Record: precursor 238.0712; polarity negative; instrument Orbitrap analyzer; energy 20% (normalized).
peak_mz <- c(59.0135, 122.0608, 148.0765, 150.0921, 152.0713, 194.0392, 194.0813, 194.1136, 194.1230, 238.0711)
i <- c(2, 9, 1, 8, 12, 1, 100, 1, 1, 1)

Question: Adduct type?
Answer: [M-H]-
Question: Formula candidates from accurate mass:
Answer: C9H15F2NO2S (-2.8 ppm), C11H13NO5 (-3.7 ppm), C7H9F4N5 (-3.9 ppm); 5 CHNOPSFCl formulas within 5 ppm
Question: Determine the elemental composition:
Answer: C11H13NO5
Question: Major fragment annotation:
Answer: 194.0813 C10H12NO3-, 152.0713 C8H10NO2-, 122.0608 C7H8NO-
Question: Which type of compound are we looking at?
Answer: Organooxygen compounds / Carbonyl compounds
Question: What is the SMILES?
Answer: CC(=O)c1[nH]cc(CCC(=O)O)c1CC(=O)O
Question: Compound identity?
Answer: 3-[5-acetyl-4-(carboxymethyl)-1H-pyrrol-3-yl]propanoic acid
